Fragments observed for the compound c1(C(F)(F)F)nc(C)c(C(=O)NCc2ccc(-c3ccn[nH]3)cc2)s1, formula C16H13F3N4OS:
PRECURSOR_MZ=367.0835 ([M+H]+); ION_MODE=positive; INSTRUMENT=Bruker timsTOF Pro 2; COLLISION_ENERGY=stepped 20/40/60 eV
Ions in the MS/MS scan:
127.0546 7
128.0624 17
145.0762 6 C9H9N2+
148.0031 3 C5H4F2NS+
157.0766 100
193.9886 7 C6H3F3NOS+
367.0839 4 C16H14F3N4OS+
